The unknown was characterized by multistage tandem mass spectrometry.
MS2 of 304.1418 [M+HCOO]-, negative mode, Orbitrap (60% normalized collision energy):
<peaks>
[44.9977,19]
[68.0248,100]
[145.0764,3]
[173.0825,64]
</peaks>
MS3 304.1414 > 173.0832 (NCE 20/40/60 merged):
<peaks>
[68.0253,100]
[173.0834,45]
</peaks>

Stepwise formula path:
C14H18N5O3- -(C5H9NO3)-> C9H9N4-
FORMULA	C13H17N5O
SMILES	c1ncn(Cc2cccc(NC(=O)C(C)CN)c2)n1
